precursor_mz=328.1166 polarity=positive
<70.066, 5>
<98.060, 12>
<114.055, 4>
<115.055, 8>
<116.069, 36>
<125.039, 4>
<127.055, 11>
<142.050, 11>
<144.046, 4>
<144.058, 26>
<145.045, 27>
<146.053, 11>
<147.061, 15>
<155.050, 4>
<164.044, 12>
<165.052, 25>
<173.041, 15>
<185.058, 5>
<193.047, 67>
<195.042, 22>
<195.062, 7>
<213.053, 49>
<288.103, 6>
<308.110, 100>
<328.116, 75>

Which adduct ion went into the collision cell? [M+H]+. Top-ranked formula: C16H16F3NO3. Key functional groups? carboxylic acid; amide; benzene ring; pyrrolidine; trifluoromethyl. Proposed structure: O=C(O)C1CCN(C(=O)C2CC2c2ccccc2C(F)(F)F)C1. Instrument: Bruker timsTOF Pro 2. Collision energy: stepped 20/40/60 eV. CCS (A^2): 167.5.
